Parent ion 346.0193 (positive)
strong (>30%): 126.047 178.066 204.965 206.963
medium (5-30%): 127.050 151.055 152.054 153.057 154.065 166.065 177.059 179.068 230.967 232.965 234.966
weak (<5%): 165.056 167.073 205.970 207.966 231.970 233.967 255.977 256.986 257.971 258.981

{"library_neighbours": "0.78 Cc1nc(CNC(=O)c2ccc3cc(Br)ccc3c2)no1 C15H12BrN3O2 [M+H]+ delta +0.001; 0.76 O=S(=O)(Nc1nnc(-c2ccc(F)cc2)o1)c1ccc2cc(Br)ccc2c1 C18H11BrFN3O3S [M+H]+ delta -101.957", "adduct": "[M+H]+", "neutral_mass": "345.0113", "formula": "C15H12BrN3O2", "groups": "amide; benzene ring; aryl bromide", "smiles": "CNC(=O)Cc1noc(-c2cc(Br)cc3ccccc23)n1", "instrument": "Bruker timsTOF Pro 2", "collision_energy": "60 eV", "ccs": "170.2"}
